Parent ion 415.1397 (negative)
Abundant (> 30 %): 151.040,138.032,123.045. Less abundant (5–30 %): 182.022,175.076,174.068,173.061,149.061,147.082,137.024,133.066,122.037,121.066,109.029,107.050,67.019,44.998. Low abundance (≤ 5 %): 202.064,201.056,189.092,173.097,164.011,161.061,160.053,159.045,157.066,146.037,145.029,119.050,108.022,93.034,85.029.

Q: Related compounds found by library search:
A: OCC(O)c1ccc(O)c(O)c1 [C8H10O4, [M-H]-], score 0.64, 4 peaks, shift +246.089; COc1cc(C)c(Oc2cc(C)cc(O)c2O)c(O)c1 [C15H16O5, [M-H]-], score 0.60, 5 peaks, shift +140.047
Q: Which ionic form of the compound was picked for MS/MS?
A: [M-H]-
Q: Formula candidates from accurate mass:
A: C15H25Cl2F3N6 (0.0 ppm), C22H24O8 (-0.3 ppm), C12H21F4N8O2P (+2.1 ppm), C11H20F4N10OS (-2.1 ppm), C20H30Cl2N2OS (+3.3 ppm); 91 CHNOPSFCl formulas within 5 ppm
Q: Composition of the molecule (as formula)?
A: C22H24O8
Q: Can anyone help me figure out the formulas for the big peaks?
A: 182.022 C8H6O5-, 175.076 C11H11O2-, 151.040 C8H7O3-, 149.061 C9H9O2-, 138.032 C7H6O3-, 137.024 C7H5O3-, 123.045 C7H7O2-, 121.066 C8H9O-
Q: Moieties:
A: ester, ketone, phenol, alcohol, methoxy, benzene ring
Q: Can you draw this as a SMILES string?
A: CC=CC1=CC2=C(CO1)C(=O)C(C)(O)C(OC(=O)c1c(O)cc(OC)c(O)c1C)C2
Q: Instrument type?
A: Orbitrap ID-X
Q: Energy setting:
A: NCE 60
